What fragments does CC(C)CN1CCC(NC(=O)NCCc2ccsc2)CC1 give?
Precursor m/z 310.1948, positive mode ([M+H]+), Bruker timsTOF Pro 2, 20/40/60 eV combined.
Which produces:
  310.1955 1.000 = C16H28N3OS+
  140.1439 0.763 = C9H18N+
  183.1500 0.330 = C10H19N2O+
  157.1705 0.234 = C9H21N2+
  84.0810 0.215 = C5H10N+
  111.0267 0.075 = C6H7S+
  98.0968 0.054 = C6H12N+
  127.0869 0.030 = C6H11N2O+
  125.1202 0.029 = C8H15N+
  110.0968 0.029 = C7H12N+
  86.0968 0.025 = C5H12N+
CCS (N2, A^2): 172.5
